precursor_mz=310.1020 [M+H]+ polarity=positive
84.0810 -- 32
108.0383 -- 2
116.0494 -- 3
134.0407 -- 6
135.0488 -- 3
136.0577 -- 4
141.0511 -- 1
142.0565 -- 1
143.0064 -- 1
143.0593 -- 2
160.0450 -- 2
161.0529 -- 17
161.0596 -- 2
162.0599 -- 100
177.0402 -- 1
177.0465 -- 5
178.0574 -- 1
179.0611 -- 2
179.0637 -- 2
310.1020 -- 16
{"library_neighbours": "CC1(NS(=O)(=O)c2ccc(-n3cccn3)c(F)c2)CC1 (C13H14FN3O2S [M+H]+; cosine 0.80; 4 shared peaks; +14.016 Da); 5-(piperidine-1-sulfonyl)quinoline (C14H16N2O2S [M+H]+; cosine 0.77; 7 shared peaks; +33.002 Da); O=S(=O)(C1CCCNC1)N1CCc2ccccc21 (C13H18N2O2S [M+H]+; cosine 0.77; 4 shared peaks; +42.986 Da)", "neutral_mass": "309.0947", "formula": "C14H16FN3O2S", "fragments": "84.0810 C5H10N+", "smiles": "O=S(=O)(c1ccc(-n2cccn2)c(F)c1)N1CCCCC1", "instrument": "Bruker timsTOF Pro 2", "collision_energy": "40 eV", "ccs": "174.0"}
